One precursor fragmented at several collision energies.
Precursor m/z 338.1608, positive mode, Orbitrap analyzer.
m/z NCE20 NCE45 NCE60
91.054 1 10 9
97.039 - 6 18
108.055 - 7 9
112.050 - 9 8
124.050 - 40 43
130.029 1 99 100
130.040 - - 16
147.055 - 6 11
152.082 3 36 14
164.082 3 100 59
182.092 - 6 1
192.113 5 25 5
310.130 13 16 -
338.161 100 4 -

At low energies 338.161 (C18H20N5O2+) dominates the spectrum; 130.029 (C8H4NO+) does so at high energies.
What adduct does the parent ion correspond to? [M+H]+
Product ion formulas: 310.130 C16H16N5O2+; 192.113 C10H14N3O+; 164.082 C8H10N3O+; 152.082 C7H10N3O+; 147.055 C8H7N2O+; 130.040 C7H4N3+; 130.029 C8H4NO+; 124.050 C5H6N3O+
Molecular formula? C18H19N5O2
Proposed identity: 4-CYANO-N-[1-(3-ETHOXYPYRAZIN-2-YL)PYRROLIDIN-3-YL]BENZAMIDE
Deduced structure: CCOc1nccnc1N1CCC(NC(=O)c2ccc(C#N)cc2)C1
